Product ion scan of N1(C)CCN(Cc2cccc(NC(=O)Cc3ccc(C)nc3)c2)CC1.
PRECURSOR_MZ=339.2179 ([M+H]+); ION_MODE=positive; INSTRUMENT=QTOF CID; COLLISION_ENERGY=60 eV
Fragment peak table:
106.0657 100 C7H8N+, 77.0395 22 C6H5+, 91.0549 17 C7H7+, 194.0975 17, 79.0551 16 C6H7+, 170.0973 11 C12H12N+, 209.1074 8 C14H13N2+, 181.0889 7, 134.0612 7 C8H8NO+, 180.0811 7
